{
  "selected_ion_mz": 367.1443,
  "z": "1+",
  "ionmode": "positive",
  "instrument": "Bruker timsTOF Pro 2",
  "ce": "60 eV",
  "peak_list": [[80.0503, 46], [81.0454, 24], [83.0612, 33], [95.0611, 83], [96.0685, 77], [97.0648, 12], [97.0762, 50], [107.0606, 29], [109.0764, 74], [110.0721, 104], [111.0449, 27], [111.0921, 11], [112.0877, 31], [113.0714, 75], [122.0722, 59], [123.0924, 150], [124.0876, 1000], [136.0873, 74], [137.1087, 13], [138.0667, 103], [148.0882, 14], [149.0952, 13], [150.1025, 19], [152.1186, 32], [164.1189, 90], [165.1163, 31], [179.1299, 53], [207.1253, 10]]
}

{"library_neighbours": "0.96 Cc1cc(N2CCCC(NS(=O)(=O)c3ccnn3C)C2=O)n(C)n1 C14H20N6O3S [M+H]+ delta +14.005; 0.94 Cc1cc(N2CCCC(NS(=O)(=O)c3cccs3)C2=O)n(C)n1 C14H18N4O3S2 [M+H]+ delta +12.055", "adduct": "[M+H]+", "neutral_mass": "366.1362", "candidate_formulas": "C16H22N4O4S (+2.3 ppm), C10H22ClF3N6O3 (-6.5 ppm), C13H26N4O4S2 (-6.9 ppm); 93 CHNOPSFCl formulas within 10 ppm", "formula": "C16H22N4O4S", "fragments": "124.0876 C6H10N3+, 123.0924 C7H11N2+, 110.0721 C5H8N3+", "groups": "lactam, sulfonamide, furan, pyrazole", "smiles": "Cc1cc(N2CCCC(NS(=O)(=O)c3cc(C)oc3C)C2=O)n(C)n1"}
